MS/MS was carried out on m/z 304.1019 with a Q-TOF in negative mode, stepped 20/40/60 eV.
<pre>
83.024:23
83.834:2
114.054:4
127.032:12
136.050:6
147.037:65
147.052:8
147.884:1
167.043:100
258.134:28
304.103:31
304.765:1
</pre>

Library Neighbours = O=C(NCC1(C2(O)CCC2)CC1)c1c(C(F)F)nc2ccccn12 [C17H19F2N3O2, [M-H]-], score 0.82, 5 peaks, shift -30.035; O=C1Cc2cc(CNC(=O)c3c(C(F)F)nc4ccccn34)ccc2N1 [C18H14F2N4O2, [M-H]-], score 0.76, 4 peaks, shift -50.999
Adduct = [M-H]-
Formula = C14H13F2N5O
Smiles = O=C(NC1CNCC1C#N)c1c(C(F)F)nc2ccccn12
